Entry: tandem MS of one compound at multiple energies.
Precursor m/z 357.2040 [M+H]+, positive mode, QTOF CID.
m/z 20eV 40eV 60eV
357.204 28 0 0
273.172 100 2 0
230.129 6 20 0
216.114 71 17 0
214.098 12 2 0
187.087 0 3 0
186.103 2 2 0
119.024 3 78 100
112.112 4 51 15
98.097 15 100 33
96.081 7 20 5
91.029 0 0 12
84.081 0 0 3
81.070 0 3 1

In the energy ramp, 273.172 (C15H21N4O+) starts as the base peak and 119.024 (C6H3N2O+) ends as it.
{"formula": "C18H24N6O2", "smiles": "CCN(Cc1noc(C)n1)C1CCCN(C(=O)c2c[nH]c(C#N)c2)CC1", "name": "4-(4-{ethyl[(5-methyl-1,2,4-oxadiazol-3-yl)methyl]amino}azepane-1-carbonyl)-1H-pyrrole-2-carbonitrile"}
